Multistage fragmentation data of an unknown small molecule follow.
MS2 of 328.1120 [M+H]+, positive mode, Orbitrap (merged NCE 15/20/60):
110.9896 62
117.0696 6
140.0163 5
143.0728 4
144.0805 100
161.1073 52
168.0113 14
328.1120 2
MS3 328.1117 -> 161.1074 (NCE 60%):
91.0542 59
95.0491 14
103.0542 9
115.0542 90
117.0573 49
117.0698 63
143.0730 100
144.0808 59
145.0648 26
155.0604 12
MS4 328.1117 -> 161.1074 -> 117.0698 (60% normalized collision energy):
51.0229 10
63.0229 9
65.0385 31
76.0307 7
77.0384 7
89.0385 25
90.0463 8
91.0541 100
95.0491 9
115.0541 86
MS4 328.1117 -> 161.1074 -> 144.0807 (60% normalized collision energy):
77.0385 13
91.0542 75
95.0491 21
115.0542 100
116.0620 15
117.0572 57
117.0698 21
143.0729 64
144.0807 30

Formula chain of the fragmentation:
C17H18N3O2S+ -(C7H5NO2S)-> C10H13N2+ -(CH4N2)-> C9H9+
C17H18N3O2S+ -(C7H5NO2S)-> C10H13N2+ -(H3N)-> C10H10N+
Which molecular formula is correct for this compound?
C17H17N3O2S
Proposed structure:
O=C(CNC(=O)c1cccs1)NCCc1c[nH]c2ccccc12
